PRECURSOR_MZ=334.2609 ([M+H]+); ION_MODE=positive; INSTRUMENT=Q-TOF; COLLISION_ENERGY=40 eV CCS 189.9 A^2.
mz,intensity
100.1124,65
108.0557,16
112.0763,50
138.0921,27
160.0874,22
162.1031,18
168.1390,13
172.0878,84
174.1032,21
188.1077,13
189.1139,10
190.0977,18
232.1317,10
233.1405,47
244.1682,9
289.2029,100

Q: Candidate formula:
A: C18H31N5O
Q: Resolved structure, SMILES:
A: CC(C)CN(CCN(C)C)C(=O)C1CCN(c2ncccn2)CC1
